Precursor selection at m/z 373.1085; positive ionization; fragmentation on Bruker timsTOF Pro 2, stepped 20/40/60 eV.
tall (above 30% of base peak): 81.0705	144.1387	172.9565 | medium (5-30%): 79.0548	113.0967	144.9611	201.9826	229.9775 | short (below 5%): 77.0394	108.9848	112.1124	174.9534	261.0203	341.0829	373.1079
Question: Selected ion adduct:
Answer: [M+H]+
Question: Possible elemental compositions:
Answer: C12H18F6O6 (+1.3 ppm), C17H22Cl2N2O3 (+1.3 ppm), C15H21ClN4O3S (-2.9 ppm), C13H20ClF3N4OS (+3.7 ppm), C14H13FN10S (-4.6 ppm); 139 CHNOPSFCl formulas within 10 ppm
Question: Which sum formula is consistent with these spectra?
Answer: C17H22Cl2N2O3
Question: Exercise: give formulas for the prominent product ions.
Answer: 172.9565 C7H3Cl2O+; 144.1387 C8H18NO+; 81.0705 C6H9+
Question: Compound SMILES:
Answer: Clc1cc(C(=O)NCC(=O)N(C)C2CCC(OC)CC2)ccc1Cl
